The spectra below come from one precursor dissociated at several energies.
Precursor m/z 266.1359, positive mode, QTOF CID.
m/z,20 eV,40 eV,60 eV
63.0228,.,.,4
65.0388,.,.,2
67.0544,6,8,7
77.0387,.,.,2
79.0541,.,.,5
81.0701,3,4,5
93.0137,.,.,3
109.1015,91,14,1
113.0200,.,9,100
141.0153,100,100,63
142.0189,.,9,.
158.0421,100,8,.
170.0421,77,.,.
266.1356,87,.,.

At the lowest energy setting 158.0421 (C7H6F2NO+) is the base peak; at the highest, 113.0200 (C6H3F2+) is.
Adduct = [M+H-H2O]+
Fragments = 170.0421 C8H6F2NO+, 158.0421 C7H6F2NO+, 141.0153 C7H3F2O+, 113.0200 C6H3F2+, 109.1015 C8H13+
Formula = C15H19F2NO2
Smiles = OC1CCCCC1(C)CNC(=O)c1cccc(F)c1F
